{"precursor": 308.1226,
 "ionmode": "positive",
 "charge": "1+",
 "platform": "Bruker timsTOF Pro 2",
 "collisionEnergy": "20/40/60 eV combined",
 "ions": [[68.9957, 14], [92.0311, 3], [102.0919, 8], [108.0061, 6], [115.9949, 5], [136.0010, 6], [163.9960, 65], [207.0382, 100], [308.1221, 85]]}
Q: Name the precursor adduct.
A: [M+H]+
Q: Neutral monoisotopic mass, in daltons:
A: 307.1144
Q: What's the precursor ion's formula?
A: C12H17F3N3O3+
Q: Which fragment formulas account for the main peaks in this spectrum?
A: 207.0382 C7H6F3N2O2+, 163.9960 C5HF3NO2+, 108.0061 C3HF3N+, 102.0919 C5H12NO+, 68.9957 CF3+
Q: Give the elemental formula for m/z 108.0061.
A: C3HF3N+
Q: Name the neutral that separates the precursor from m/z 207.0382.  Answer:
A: C5H11NO
Q: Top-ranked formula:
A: C12H16F3N3O3
Q: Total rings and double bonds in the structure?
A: 5
Q: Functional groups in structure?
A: amide; tertiary amine; morpholine; trifluoromethyl
Q: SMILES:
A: CC1COCCN1CCNC(=O)c1conc1C(F)(F)F
Q: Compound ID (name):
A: N-[2-(3-methylmorpholin-4-yl)ethyl]-3-(trifluoromethyl)-1,2-oxazole-4-carboxamide
